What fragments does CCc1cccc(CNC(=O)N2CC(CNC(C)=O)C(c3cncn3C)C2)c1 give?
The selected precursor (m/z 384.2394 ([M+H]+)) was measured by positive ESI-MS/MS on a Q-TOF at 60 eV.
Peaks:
83.061=13
91.055=32
94.065=24
95.061=26
106.066=14
108.081=13
109.077=25
117.071=15
119.086=100
121.077=32
133.077=26
135.092=53
147.092=27
152.119=14
178.098=18
194.130=14
Ion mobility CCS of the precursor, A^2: 188.2
